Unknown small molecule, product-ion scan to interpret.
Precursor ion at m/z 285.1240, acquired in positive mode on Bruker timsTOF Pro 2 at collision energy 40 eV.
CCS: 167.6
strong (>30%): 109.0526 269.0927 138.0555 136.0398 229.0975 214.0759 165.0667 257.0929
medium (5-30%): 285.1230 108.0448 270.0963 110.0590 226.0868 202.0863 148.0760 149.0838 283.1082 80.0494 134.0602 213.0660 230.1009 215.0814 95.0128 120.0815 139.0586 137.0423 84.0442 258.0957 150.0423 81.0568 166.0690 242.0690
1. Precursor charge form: [M+H]+
2. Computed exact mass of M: 284.1161
3. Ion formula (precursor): C16H17N2O3+
4. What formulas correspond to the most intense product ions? 269.0927 C15H13N2O3+; 229.0975 C13H13N2O2+; 138.0555 C7H8NO2+; 136.0398 C7H6NO2+; 109.0526 C6H7NO+
5. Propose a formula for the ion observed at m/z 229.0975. C13H13N2O2+
6. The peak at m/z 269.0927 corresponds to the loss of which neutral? CH4
7. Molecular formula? C16H16N2O3
8. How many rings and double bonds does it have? 10
9. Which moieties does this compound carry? amide; benzene ring; pyridine
10. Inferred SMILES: Cc1ccc2c(c1)OCCN2C(=O)c1ccc(=O)n(C)c1
11. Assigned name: 1-methyl-5-(7-methyl-3,4-dihydro-2H-1,4-benzoxazine-4-carbonyl)-1,2-dihydropyridin-2-one
